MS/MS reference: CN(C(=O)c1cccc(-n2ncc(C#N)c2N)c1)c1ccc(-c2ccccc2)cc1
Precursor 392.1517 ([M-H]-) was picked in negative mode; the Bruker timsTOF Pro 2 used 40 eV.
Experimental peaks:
90.009 (100, C4N3-), 107.037 (37, C4H3N4-), 91.017 (15), 183.066 (8), 64.006 (5, C3N2-), 335.130 (3, C22H15N4-), 348.112 (3), 392.149 (3), 336.132 (2), 182.099 (2, C13H12N-), 326.134 (2)
CCS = 193.3
